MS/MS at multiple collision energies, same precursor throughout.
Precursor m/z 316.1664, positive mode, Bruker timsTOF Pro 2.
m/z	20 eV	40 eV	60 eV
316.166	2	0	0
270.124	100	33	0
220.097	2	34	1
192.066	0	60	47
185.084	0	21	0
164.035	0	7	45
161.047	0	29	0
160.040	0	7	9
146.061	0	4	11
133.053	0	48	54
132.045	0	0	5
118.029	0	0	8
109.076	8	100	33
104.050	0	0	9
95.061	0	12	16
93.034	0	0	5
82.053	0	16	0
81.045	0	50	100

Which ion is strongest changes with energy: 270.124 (C15H16N3O2+) at the low end, 81.045 (C4H5N2+) at the high end.
Question: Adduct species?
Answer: [M+H]+
Question: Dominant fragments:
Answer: 270.124 C15H16N3O2+, 220.097 C12H14NO3+, 192.066 C10H10NO3+, 185.084 C12H11NO+, 161.047 C9H7NO2+, 146.061 C9H8NO+, 133.053 C8H7NO+, 109.076 C6H9N2+
Question: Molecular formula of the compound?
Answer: C17H21N3O3
Question: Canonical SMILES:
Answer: CCOC(=O)c1ccc2c(c1)N(Cc1ccnn1CC)CCO2
Question: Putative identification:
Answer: ethyl 4-[(1-ethyl-1H-pyrazol-5-yl)methyl]-3,4-dihydro-2H-1,4-benzoxazine-6-carboxylate
